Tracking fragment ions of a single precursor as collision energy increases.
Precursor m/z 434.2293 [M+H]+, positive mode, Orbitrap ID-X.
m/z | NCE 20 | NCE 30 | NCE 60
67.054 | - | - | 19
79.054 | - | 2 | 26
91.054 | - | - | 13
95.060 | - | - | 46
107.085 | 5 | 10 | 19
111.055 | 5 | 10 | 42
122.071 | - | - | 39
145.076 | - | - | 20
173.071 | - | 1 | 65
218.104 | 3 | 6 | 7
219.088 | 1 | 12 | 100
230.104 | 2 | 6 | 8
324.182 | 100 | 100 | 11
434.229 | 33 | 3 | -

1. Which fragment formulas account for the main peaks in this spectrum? 324.182 C18H22N5O+; 173.071 C10H9N2O+; 145.076 C9H9N2+; 122.071 C6H8N3+; 111.055 C5H7N2O+; 107.085 C8H11+; 95.060 C5H7N2+; 91.054 C7H7+
2. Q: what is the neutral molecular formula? C23H27N7O2
3. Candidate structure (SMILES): Cc1cnc(OCC23CCCC2CN(C(=O)c2ccc(-n4nc(C)cc4C)nn2)C3)nc1
